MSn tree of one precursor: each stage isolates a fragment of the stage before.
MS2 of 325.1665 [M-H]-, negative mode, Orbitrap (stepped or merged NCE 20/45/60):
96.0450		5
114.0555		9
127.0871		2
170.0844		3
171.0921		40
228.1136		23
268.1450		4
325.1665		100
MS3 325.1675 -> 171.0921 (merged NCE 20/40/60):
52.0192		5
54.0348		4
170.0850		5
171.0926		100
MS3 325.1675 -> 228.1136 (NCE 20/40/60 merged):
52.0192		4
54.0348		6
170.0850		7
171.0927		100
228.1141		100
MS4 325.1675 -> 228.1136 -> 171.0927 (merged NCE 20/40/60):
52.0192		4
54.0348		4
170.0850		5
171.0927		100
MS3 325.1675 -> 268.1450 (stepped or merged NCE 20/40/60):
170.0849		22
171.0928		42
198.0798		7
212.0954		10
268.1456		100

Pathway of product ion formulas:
C18H21N4O2- -(C7H10N2O2)-> C11H11N2-
C18H21N4O2- -(C5H7NO)-> C13H14N3O- -(C2H3NO)-> C11H11N2-
C18H21N4O2- -(C2H3NO)-> C16H18N3O-
formula	C18H22N4O2
smiles	Cc1cccc(-c2nc(C(=O)N3CC(=O)N(C)C(C)C3)c(C)[nH]2)c1
